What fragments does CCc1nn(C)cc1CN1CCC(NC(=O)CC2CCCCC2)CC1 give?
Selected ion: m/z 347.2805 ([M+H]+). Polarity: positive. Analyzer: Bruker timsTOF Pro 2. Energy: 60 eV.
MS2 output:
# SHORT [<5%]
67.042 [C4H5N+] / 68.049 [C4H6N+] / 80.049 [C5H6N+] / 81.057 [C5H7N+] / 96.081 [C6H10N+] / 97.076 [C5H9N2+] / 108.069 [C6H8N2+]
# MEDIUM [5-30%]
82.065 [C5H8N+] / 95.060 [C5H7N2+]
# TALL [>30%]
123.092 [C7H11N2+]
Ion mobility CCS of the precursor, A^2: 191.5
